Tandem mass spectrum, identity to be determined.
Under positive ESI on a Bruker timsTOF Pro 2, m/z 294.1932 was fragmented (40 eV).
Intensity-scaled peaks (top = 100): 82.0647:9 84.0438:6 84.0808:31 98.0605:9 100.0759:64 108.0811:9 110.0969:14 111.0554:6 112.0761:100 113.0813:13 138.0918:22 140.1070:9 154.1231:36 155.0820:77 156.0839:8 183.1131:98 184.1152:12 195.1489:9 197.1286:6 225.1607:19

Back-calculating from [M+H]+, 294.1932 - 1.0073 yields a neutral mass of 293.1859 Da.
Against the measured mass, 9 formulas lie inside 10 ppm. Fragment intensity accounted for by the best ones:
C11H24FN5O3 -1.3 ppm, 56%
C14H23N5O2 +2.6 ppm, 96%
C9H24ClN9 +5.5 ppm, 88%
C9H21F2N9 -9.8 ppm, 60%
The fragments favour C14H23N5O2 (+2.6 ppm; RDBE 6).
Fragments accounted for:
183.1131 C9H15N2O2+, loss of C5H9N3
155.0820 C7H11N2O2+, loss of C7H13N3
154.1231 C9H16NO+, loss of C5H8N4O
138.0918 C8H12NO+, loss of C6H12N4O
112.0761 C6H10NO+, loss of C8H14N4O
100.0759 C5H10NO+, loss of C9H14N4O; methylene-morpholinium
84.0808 C5H10N+, loss of C9H14N4O2
Confirmed: CC1CN(C(=O)CCn2ccnn2)CC1N1CCOCC1 (C14H23N5O2).
